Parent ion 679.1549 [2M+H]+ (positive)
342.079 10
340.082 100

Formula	C13H16F3NO4S
Instrument	Bruker timsTOF Pro 2
Collision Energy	20 eV
Ccs	232.2
